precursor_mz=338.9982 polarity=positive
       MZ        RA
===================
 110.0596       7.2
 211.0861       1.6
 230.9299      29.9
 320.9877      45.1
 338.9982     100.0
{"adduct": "[M+H]+", "formula": "C13H11IN2O", "precursor_ion": "C13H12IN2O+", "fragments": "320.9877 C13H10IN2+; 230.9299 C7H4IO+", "neutral_losses": "H2O (water) to 320.9877", "smiles": "Cc1cccnc1NC(=O)c1ccccc1I", "instrument": "Orbitrap ID-X", "collision_energy": "20% (normalized)"}
